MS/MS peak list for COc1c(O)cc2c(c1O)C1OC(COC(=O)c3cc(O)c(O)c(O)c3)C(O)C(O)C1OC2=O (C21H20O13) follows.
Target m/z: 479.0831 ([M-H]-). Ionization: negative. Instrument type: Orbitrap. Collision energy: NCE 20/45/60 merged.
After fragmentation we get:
         m/z     相対強度 [%]           帰属
     193.013          100      C9H5O5-
     192.006           85      C9H4O5-
     479.082           56   C21H19O13-
     207.029           33     C10H7O5-
     211.024           23      C9H7O6-
     169.013           21      C7H5O5-
     234.016           16     C11H6O6-
     125.024           15      C6H5O3-
